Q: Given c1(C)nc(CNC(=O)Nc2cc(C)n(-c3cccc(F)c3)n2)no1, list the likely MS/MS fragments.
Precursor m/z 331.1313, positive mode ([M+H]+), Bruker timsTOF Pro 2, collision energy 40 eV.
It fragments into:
dominant at m/z 218.0732 [C11H9FN3O+] 192.0939 [C10H11FN3+].
intermediate at m/z 148.0563 175.0667 [C10H8FN2+] 149.0541 150.0716 135.0482 151.0672 91.0544.
minor at m/z 178.0411 190.0778 [C10H9FN3+] 163.0670 [C9H8FN2+].
CCS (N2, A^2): 180.0
